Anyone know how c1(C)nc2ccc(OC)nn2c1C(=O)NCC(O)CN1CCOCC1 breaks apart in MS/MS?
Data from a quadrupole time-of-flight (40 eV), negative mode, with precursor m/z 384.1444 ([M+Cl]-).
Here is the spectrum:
INTENSE [30-100%]: [334.153 [C15H20N5O4-]]
MODERATE [5-30%]: [148.050 [C7H6N3O-]; 193.109 [C9H13N4O-]]
FAINT [0-5%]: [193.103]
Collision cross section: 265.5
